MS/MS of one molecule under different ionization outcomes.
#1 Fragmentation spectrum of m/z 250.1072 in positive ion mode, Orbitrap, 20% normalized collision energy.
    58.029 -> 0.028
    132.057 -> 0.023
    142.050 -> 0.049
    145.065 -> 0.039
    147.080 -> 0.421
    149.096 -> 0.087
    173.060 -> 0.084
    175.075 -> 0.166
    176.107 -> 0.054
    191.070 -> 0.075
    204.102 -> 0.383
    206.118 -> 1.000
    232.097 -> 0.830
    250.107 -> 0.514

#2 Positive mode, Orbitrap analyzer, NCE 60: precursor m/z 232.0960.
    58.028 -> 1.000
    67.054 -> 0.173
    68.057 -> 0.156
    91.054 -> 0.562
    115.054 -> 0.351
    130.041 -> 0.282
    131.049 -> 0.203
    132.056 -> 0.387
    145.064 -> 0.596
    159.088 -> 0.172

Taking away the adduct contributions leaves 249.0999 from 250.1072 as [M+H]+; 249.0993 from 232.0960 as [M+H-H2O]+.
Q: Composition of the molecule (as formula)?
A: C13H15NO4
Q: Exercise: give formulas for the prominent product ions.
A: from the [M+H]+ precursor, 232.097 C13H14NO3+; 206.118 C12H16NO2+; 204.102 C12H14NO2+; 175.075 C11H11O2+; 147.080 C10H11O+
Q: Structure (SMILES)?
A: O(C)c1ccc(C2C(C(=O)O)CC(=O)N2C)cc1
